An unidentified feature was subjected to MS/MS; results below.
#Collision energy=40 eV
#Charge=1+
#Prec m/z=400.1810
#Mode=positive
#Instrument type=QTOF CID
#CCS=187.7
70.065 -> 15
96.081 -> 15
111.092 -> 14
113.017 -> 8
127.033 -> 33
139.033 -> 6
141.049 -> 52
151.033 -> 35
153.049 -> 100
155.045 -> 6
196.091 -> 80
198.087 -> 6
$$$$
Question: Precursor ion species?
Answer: [M+H]+
Question: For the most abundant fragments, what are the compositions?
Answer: 196.091 C9H14N3S+; 153.049 C7H9N2S+; 141.049 C6H9N2S+
Question: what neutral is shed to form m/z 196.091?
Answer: C11H12N2O2
Question: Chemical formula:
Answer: C20H25N5O2S
Question: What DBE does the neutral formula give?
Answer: 11
Question: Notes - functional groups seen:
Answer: tertiary amine; aniline nitrogen; benzene ring; thiazole
Question: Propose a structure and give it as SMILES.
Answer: Cc1cc(C)cc(OCc2noc(CN3CCCN(c4nccs4)CC3)n2)c1
